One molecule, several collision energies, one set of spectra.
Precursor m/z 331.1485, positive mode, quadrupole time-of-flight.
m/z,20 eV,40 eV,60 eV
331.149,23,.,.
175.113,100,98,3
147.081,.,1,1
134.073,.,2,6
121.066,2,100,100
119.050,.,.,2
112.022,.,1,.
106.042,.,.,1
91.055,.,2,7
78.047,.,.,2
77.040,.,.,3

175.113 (C12H15O+) rules the low-energy spectrum, and 121.066 (C8H9O+) rules the high-energy one.
1. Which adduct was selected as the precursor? [M+H]+
2. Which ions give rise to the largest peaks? 175.113 C12H15O+; 121.066 C8H9O+
3. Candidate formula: C18H22N2O2S
4. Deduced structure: COc1ccc(C2(C(=O)NCc3nc(C)cs3)CCCC2)cc1
5. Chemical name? 1-(4-methoxyphenyl)-N-[(4-methyl-1,3-thiazol-2-yl)methyl]cyclopentane-1-carboxamide
